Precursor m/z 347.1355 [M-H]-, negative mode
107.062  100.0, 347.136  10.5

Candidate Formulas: C11H21ClN8O3 (+0.8 ppm), C17H21FN4OS (+2.2 ppm), C12H24N6O2S2 (+7.4 ppm), C10H22F2N4O7 (-8.3 ppm), C17H18F2N4O2 (+8.6 ppm); 69 CHNOPSFCl formulas within 10 ppm
Formula: C17H21FN4OS
Smiles: C1(CNC(=O)Nc2ccncc2C)CC(F)CN1Cc1cccs1
Instrument: Bruker timsTOF Pro 2
Collision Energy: stepped 20/40/60 eV
Ccs: 185.1
